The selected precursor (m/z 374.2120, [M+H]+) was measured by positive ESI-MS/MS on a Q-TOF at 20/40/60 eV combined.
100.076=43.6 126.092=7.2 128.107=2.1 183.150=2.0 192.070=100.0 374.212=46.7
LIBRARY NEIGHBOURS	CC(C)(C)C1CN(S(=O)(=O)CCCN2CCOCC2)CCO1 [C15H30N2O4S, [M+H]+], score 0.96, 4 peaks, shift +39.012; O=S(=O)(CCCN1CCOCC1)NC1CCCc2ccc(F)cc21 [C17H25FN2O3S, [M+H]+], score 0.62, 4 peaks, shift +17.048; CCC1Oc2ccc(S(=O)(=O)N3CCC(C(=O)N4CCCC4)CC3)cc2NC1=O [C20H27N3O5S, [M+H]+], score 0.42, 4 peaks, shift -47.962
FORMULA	C17H31N3O4S
DIAGNOSTIC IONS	100.076 = methylene-morpholinium
SMILES	O=S(=O)(CCCN1CCOCC1)N1CC2(CCNCC2)C2COCC21
